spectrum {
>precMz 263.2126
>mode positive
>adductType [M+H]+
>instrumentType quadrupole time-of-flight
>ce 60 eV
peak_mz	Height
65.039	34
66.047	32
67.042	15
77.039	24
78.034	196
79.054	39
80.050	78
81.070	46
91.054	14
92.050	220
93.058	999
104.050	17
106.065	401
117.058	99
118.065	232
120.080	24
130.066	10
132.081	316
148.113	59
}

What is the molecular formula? C16H26N2O
Structural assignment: OC1CCCC1CNC(CC(C)C)c1ccccn1
Q: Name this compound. 2-({[3-methyl-1-(pyridin-2-yl)butyl]amino}methyl)cyclopentan-1-ol
